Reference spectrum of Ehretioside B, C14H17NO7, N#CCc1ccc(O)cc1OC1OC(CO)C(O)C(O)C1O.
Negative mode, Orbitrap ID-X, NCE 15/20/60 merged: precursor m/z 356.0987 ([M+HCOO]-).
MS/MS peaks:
121.029 64 = C7H5O2- | 148.040 100 = C8H6NO2- | 310.092 17 = C14H16NO7-
